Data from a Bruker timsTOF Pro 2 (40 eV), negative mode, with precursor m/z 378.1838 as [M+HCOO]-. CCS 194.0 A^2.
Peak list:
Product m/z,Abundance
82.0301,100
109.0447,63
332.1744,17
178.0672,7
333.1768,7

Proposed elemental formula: C18H24FN3O2
What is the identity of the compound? 3-[(1-cyclopropyl-5-oxopyrrolidin-3-yl)methyl]-1-[1-(3-fluoro-4-methylphenyl)ethyl]urea
What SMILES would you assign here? Cc1ccc(C(C)NC(=O)NCC2CC(=O)N(C3CC3)C2)cc1F
